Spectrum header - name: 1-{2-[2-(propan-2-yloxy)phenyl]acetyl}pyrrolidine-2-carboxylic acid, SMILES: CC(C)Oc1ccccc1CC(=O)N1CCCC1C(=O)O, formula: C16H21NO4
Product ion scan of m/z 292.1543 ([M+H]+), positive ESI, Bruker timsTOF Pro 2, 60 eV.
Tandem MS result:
-----
135.0448|4
116.0712|3
107.0496|100
79.0545|45
77.0387|55
70.0654|23
-----
